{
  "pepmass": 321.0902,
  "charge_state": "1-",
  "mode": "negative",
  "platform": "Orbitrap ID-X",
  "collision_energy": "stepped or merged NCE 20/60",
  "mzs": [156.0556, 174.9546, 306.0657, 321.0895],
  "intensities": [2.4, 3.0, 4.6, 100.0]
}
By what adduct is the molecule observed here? [M-H]-. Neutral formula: C18H15ClN4. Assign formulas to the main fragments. 306.0657 C17H11ClN4-. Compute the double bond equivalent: 13. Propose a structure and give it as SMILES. Cc1cc2c(cc1Cl)Nc1cc(-c3ccccc3)nnc1N2C.
